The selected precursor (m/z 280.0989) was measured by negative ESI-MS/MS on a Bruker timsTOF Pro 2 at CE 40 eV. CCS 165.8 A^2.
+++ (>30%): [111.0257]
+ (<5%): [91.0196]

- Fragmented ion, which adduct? [M-H]-
- Formula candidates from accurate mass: C11H21Cl2N3O (0.0 ppm), C14H16FNO4 (-0.6 ppm), C9H19N3O5S (+5.8 ppm), C10H12FN7O2 (+9.0 ppm); 26 CHNOPSFCl formulas within 10 ppm
- Which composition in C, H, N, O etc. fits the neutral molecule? C14H16FNO4
- Which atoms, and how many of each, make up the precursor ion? C14H15FNO4-
- Determine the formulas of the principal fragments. 111.0257 C6H4FO-
- Structure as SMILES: C(NC(=O)C1CC1C(=O)O)C(C)Oc1ccccc1F
